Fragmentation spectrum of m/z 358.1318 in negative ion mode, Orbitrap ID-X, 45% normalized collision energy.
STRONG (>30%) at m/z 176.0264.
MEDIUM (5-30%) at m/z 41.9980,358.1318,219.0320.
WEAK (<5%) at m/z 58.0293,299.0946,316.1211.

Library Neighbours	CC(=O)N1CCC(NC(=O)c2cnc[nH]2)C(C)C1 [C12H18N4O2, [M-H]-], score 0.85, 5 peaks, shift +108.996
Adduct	[M-H]-
Neutral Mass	359.1401
Candidate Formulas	C17H26FNO2S2 (+0.5 ppm), C17H18FN5O3 (-0.8 ppm), C14H22ClF4N3O (+0.9 ppm), C19H22ClN3O2 (-2.7 ppm), C17H21ClF3N3 (+4.1 ppm); 35 CHNOPSFCl formulas within 5 ppm
Formula	C19H22ClN3O2
Smiles	CC(=O)NC1CCC(NC(=O)c2cc(-c3ccc(Cl)cc3)c[nH]2)CC1
